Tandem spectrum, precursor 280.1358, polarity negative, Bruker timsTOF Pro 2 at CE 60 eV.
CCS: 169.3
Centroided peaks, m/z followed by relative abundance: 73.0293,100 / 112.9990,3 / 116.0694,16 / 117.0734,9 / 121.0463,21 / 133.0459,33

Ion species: [M-H]-
State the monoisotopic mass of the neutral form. 281.1427
Ion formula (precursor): C15H19FNO3-
Exercise: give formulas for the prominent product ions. 133.0459 C9H6F-, 121.0463 C8H6F-, 73.0293 C3H5O2-
Fragment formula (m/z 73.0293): C3H5O2-
Single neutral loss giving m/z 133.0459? C6H13NO3
What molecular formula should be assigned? C15H20FNO3
Determine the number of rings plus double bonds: 6
What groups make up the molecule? carboxylic acid, amide, benzene ring, aryl fluoride
Annotation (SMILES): CCC(C(=O)NC(C)C(C)C(=O)O)c1ccc(F)cc1
What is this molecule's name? 3-[2-(4-fluorophenyl)butanamido]-2-methylbutanoic acid
